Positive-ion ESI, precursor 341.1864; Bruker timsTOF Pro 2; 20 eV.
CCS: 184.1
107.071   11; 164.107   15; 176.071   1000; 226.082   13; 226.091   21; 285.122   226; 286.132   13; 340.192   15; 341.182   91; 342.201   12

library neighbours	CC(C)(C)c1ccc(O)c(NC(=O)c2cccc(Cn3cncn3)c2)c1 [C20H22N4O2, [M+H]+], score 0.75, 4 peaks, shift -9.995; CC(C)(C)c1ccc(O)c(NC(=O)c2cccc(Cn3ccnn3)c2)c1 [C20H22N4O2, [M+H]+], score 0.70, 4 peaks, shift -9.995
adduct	[M+H]+
candidate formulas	C12H26ClFN6O2 (+0.4 ppm), C20H24N2O3 (+1.3 ppm), C12H28N4O5S (+3.2 ppm), C19H29ClO3 (-4.1 ppm), C18H21FN6 (-6.0 ppm); 42 CHNOPSFCl formulas within 10 ppm
formula	C20H24N2O3
fragments	285.122 C16H17N2O3+; 176.071 C10H10NO2+
groups	amide, phenol, benzene ring
name	N-(5-tert-butyl-2-hydroxyphenyl)-4-(acetamidomethyl)benzamide
smiles	CC(=O)NCc1ccc(C(=O)Nc2cc(C(C)(C)C)ccc2O)cc1
